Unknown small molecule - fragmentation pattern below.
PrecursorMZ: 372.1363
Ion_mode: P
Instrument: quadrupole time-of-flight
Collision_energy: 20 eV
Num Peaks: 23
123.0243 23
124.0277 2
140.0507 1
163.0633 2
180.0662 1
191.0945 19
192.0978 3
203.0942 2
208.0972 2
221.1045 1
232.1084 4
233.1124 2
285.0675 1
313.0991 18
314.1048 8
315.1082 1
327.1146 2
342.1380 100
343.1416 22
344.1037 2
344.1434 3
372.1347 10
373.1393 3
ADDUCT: [M+H]+
FORMULA: C19H18FN3O4
NAME: N-[4-(3,4-diethoxyphenyl)-1,2,5-oxadiazol-3-yl]-2-fluorobenzamide
SMILES: CCOc1ccc(-c2nonc2NC(=O)c2ccccc2F)cc1OCC
